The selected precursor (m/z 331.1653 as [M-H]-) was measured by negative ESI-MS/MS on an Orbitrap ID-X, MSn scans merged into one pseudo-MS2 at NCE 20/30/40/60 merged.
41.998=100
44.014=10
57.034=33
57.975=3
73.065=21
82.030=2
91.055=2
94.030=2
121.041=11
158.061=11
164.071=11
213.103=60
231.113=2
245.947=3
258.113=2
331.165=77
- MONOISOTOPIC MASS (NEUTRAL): 332.1736
- Molecular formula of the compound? C18H24N2O4
- Can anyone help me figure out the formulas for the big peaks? 213.103 C13H13N2O-; 164.071 C9H10NO2-; 158.061 C10H8NO-; 121.041 C6H5N2O-; 73.065 C4H9O-; 57.034 C3H5O-; 44.014 CH2NO-; 41.998 CNO-
- Report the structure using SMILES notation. O=C(OC(C)(C)C)N1CC2CC1C(C(=O)O)N2Cc1ccccc1
